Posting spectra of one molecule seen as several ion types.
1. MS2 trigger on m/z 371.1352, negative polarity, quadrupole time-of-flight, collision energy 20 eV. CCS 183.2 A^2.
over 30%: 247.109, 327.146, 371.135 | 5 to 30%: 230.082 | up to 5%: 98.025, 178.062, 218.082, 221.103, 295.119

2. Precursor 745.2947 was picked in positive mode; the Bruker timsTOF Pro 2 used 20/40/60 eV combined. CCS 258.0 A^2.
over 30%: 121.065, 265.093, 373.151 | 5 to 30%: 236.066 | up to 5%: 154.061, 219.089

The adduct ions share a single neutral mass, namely 372.1425 from 371.1352 as [M-H]-, 372.1437 from 745.2947 as [2M+H]+.
formula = C18H20N4O5
fragments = from the [2M+H]+ precursor, 373.151 C18H21N4O5+, 265.093 C11H13N4O4+, 236.066 C10H10N3O4+, 121.065 C8H9O+
smiles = COc1ccc(CN2CC(C(=O)Nc3ccn(CC(=O)O)n3)CC2=O)cc1
name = 2-(3-{1-[(4-methoxyphenyl)methyl]-5-oxopyrrolidine-3-amido}-1H-pyrazol-1-yl)acetic acid
